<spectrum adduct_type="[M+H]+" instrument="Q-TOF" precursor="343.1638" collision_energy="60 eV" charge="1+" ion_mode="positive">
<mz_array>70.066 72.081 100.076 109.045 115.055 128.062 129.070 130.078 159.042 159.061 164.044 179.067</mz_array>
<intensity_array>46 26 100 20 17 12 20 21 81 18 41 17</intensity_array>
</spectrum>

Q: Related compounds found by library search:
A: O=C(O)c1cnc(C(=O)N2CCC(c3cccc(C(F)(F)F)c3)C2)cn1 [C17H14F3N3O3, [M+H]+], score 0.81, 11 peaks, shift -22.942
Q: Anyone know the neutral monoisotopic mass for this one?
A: 342.1555
Q: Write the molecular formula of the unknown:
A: C17H21F3N2O2
Q: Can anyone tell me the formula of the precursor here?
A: C17H22F3N2O2+
Q: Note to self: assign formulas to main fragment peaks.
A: 159.042 C8H6F3+, 100.076 C5H10NO+, 70.066 C4H8N+
Q: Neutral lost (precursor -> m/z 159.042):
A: C9H16N2O2
Q: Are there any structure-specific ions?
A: 100.076 = methylene-morpholinium
Q: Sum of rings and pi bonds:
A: 7
Q: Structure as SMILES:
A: CN1CCOC(C(=O)NC2CC(c3ccc(C(F)(F)F)cc3)C2)C1
